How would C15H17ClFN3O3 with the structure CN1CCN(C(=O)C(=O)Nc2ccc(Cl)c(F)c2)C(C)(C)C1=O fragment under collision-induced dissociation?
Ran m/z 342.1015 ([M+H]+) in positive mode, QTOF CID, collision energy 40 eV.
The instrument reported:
69.034 <48> 84.081 <16> 85.077 <13> 86.061 <21> 95.061 <75> 99.055 <16>
105.070 <9> 110.071 <10> 125.108 <18> 126.092 <100> 138.066 <72> 141.103 <38>
144.000 <9> 166.124 <10> 256.065 <35> 257.050 <19>
CCS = 184.1
